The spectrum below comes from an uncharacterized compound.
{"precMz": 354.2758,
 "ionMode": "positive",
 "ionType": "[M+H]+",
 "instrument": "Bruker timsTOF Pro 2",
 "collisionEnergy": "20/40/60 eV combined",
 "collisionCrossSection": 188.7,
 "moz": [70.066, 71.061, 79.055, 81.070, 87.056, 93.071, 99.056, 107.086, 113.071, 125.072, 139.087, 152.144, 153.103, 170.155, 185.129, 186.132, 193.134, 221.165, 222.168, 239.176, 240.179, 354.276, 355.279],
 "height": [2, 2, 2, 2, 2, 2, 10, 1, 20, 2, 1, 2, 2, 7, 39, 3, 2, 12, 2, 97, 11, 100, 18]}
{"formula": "C19H35N3O3", "smiles": "CC1(C)COCCN1CCNC(=O)N1CCC(O)C(C2CCCC2)C1", "name": "rac-(3R,4R)-3-cyclopentyl-N-[2-(3,3-dimethylmorpholin-4-yl)ethyl]-4-hydroxypiperidine-1-carboxamide"}
